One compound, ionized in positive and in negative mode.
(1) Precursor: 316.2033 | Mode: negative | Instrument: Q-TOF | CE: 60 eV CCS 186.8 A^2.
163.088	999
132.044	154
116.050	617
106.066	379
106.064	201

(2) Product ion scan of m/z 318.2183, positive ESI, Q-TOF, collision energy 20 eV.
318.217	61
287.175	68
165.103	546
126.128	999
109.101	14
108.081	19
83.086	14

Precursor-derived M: 317.2106 from 316.2033 as [M-H]-, 317.2110 from 318.2183 as [M+H]+.
Assigned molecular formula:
C18H27N3O2
Main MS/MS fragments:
from the [M+H]+ precursor, 287.175 C17H23N2O2+; 165.103 C9H13N2O+; 126.128 C8H16N+
SMILES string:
CNC(=O)c1ccc(C)c(NC(=O)C(N)CC2CCCCC2)c1
